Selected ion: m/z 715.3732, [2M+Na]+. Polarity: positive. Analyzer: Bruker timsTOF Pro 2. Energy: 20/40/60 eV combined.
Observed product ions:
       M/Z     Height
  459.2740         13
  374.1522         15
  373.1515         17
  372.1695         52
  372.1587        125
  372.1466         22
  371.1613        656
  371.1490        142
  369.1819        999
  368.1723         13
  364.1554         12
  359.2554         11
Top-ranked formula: C16H30N2O4S. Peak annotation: 369.1819 C16H30N2NaO4S+.
